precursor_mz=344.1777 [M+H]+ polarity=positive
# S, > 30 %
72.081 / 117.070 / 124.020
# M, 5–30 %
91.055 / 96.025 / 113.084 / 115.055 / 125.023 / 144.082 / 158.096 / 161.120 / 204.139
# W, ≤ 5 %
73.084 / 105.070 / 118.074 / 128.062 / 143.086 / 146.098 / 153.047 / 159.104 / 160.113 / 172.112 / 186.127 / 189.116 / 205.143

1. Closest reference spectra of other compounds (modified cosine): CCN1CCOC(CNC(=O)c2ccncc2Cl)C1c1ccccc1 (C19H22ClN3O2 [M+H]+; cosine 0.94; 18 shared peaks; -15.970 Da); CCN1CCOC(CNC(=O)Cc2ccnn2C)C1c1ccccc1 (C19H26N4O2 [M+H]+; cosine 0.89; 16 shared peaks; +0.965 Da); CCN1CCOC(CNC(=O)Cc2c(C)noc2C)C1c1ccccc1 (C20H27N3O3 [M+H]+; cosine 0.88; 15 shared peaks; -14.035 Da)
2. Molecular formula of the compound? C19H22FN3O2
3. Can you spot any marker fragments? 91.055 = benzyl/tropylium
4. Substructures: amide, tertiary amine, benzene ring, pyridine, morpholine, aryl fluoride
5. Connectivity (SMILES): CCN1CCOC(CNC(=O)c2ccncc2F)C1c1ccccc1
6. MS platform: Bruker timsTOF Pro 2
7. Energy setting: 40 eV
8. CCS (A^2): 181.8
